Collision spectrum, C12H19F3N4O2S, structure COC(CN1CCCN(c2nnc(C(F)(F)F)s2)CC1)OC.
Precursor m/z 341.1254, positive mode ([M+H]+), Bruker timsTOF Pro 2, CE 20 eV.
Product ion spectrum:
BEGIN PEAKS
(114.0919,3)
(210.0319,7)
(222.0319,6)
(309.1002,100)
END PEAKS
Collision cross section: 166.6
